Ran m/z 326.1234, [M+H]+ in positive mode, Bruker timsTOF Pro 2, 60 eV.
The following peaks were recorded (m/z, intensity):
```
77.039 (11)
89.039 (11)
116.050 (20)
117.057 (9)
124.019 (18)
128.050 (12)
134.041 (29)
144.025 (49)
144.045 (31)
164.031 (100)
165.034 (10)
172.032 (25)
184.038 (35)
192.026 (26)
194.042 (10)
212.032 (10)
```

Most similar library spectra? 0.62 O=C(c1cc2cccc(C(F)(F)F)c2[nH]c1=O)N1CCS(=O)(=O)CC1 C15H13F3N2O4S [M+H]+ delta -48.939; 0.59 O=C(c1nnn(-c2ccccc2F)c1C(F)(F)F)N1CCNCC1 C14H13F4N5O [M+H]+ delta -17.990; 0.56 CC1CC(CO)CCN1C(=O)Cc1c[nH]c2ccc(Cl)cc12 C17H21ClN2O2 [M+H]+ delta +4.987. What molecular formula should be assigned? C14H14F3N5O. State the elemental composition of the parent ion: C14H15F3N5O+. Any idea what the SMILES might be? O=C(c1nnn(-c2ccccc2)c1C(F)(F)F)N1CCNCC1.
